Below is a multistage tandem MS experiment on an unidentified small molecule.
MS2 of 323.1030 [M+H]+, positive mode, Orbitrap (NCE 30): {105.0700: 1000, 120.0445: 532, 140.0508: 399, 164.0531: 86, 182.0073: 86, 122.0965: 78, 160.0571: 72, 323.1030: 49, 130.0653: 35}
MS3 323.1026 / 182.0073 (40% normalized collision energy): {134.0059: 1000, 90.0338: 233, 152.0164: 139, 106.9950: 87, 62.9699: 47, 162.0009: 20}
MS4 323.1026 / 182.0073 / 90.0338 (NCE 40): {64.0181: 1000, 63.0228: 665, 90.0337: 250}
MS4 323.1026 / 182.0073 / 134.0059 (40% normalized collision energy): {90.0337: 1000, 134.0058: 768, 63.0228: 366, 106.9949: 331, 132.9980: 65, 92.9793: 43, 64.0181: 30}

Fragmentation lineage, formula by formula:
C16H17F2N2OS+, minus C8H12FN gives C8H5FNOS+, minus C2HFOS gives C6H4N+
C16H17F2N2OS+, minus C8H12FN gives C8H5FNOS+, minus CHFO gives C7H4NS+
1. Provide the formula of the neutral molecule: C16H16F2N2OS
2. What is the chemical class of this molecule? Benzene and substituted derivatives / N-phenylthioureas
3. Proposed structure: FC(F)Oc1ccccc1NC(=S)NCCc1ccccc1
